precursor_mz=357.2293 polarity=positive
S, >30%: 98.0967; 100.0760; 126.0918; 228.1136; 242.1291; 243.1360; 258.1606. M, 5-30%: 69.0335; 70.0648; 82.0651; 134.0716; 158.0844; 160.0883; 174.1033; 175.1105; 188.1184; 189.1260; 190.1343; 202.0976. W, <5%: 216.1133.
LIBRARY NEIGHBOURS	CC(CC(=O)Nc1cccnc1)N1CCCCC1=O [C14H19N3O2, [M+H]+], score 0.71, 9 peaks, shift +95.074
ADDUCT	[M+H]+
NEUTRAL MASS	356.2212
FORMULA	C20H28N4O2
SMILES	CC(CC(=O)Nc1ccc2[nH]c(C(C)(C)C)nc2c1)N1CCCCC1=O
NAME	N-(2-tert-butyl-1H-1,3-benzodiazol-5-yl)-3-(2-oxopiperidin-1-yl)butanamide
INSTRUMENT	Bruker timsTOF Pro 2
COLLISION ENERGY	60 eV
CCS	199.4
